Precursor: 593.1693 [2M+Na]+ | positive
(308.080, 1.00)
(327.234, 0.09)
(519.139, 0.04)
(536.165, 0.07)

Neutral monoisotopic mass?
285.0896
Write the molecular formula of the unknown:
C10H15N5O3S
Q: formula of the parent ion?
C20H30N10NaO6S2+
Calc. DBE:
6
Instrument:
Bruker timsTOF Pro 2
CE:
20 eV
CCS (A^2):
277.9
